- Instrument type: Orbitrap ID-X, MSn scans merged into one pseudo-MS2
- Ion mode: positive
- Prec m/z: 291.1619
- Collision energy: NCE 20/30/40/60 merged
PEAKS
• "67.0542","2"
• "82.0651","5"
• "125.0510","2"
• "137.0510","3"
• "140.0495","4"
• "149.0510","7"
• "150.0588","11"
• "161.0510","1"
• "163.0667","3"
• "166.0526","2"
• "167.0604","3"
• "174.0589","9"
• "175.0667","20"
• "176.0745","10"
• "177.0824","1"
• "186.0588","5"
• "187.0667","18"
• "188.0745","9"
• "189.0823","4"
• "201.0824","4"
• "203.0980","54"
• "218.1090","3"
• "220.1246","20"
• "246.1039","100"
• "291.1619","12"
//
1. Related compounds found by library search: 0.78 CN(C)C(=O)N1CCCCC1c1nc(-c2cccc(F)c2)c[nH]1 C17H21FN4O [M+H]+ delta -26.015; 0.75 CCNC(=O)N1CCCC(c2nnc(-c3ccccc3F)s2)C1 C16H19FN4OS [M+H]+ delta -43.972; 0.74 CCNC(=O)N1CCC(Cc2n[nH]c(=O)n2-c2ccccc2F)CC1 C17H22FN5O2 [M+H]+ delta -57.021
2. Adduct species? [M+H]+
3. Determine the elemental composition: C15H19FN4O
4. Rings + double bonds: 8
5. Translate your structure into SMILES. CCNC(=O)N1CCC(c2nc3c(F)cccc3[nH]2)CC1
